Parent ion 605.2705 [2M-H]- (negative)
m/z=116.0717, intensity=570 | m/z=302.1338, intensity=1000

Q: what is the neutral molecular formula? C13H19F2N3O3
Rings/DBs: 5
Canonical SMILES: Cc1nn(C(F)F)c(C)c1CC(=O)NC(C(=O)O)C(C)C
MS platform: Bruker timsTOF Pro 2
Energy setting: 20/40/60 eV combined
CCS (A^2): 238.4
